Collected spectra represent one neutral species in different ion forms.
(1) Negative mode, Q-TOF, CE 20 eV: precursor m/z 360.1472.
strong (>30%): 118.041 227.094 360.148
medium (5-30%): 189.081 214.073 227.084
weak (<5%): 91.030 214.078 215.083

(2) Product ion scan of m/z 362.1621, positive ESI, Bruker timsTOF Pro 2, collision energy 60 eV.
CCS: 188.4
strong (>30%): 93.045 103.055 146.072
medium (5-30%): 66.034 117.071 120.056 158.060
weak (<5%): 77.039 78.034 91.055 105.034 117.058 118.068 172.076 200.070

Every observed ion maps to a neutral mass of 361.1545 from 360.1472 as [M-H]-; 361.1548 from 362.1621 as [M+H]+.
Q: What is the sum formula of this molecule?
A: C20H19N5O2
Q: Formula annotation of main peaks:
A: from the [M+H]+ precursor, 158.060 C10H8NO+; 146.072 C8H8N3+; 120.056 C6H6N3+; 93.045 C5H5N2+; 66.034 C4H4N+
Q: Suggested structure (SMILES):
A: CC(NC(=O)CCc1ncc(-c2ccccc2)o1)c1nnc2ccccn12
